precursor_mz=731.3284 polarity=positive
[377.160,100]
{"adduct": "[2M+Na]+", "formula": "C19H22N4O3", "instrument": "Bruker timsTOF Pro 2", "collision_energy": "stepped 20/40/60 eV", "ccs": "275.4"}
